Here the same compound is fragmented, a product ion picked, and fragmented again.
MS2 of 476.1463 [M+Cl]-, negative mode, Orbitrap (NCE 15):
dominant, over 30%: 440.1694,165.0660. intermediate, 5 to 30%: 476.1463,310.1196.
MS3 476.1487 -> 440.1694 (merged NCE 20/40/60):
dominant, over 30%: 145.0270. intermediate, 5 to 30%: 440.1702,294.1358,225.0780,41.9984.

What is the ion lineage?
C23H22ClF3N5O- -(ClH)-> C23H21F3N5O-
Provide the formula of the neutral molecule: C23H22F3N5O. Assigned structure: CN1CCN(c2ccc(-c3cccc(NC(=O)c4ccc(C(F)(F)F)cc4)c3)nn2)CC1.
